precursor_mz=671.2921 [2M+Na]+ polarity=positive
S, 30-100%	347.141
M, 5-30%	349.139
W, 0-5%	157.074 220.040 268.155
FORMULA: C16H24N2O3S
SMILES: CC(NC(=O)CC(C)C1CC1)c1ccccc1NS(C)(=O)=O
INSTRUMENT: Bruker timsTOF Pro 2
COLLISION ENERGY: 20/40/60 eV combined
CCS: 251.8
